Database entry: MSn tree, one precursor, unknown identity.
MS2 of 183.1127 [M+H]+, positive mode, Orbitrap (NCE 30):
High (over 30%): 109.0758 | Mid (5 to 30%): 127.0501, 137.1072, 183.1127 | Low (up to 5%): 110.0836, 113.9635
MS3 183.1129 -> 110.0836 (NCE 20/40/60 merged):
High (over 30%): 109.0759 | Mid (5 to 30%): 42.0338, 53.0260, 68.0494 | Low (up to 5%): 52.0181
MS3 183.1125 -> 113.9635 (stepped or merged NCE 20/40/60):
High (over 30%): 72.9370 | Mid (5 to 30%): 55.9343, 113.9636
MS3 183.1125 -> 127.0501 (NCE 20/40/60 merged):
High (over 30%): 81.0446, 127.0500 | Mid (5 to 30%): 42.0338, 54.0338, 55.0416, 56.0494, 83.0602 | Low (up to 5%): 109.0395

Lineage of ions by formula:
C9H15N2O2+ -(C3H5O2)-> C6H10N2+
C9H15N2O2+ -(C4H8)-> C5H7N2O2+
Q: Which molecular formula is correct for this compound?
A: C9H14N2O2
Q: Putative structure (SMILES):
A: Cc1n[nH]c(C)c1CC(C)C(=O)O
